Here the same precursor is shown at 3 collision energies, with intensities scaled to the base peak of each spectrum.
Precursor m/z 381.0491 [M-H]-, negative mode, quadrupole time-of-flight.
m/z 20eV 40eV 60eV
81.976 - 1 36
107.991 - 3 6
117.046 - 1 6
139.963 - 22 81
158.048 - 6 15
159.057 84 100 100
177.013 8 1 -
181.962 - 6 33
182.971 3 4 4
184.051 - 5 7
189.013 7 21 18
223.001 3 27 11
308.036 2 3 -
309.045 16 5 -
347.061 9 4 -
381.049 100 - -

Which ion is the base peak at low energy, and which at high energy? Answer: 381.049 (C18H13N4O2S2-) and 159.057 (C9H7N2O-), respectively.
Q: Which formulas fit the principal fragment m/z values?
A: 223.001 C9H7N2OS2-, 189.013 C9H5N2OS-, 181.962 C6H2N2OS2-, 159.057 C9H7N2O-, 158.048 C9H6N2O-
Q: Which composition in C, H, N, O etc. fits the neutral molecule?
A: C18H14N4O2S2
Q: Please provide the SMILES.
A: C=CCn1c(SCc2nc3ccccc3c(=O)[nH]2)nc2ccsc2c1=O
